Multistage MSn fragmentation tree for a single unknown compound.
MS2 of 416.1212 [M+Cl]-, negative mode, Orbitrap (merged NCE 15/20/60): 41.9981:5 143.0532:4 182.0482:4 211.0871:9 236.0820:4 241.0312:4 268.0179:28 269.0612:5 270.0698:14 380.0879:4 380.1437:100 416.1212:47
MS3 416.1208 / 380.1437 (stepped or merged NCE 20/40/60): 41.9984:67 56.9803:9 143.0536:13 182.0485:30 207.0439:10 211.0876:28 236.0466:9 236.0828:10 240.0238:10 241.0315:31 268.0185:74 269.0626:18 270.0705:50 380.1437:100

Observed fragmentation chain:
C21H23ClN3O2S-, minus ClH gives C21H22N3O2S-
What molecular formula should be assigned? C21H23N3O2S. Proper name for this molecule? N-(6-ETHYL-5-OXO-5,6-DIHYDROPYRIDO[2,3-B][1,5]BENZOTHIAZEPIN-9-YL)CYCLOHEXANECARBOXAMIDE. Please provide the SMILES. CCN1C(=O)c2cccnc2Sc2cc(NC(=O)C3CCCCC3)ccc21.
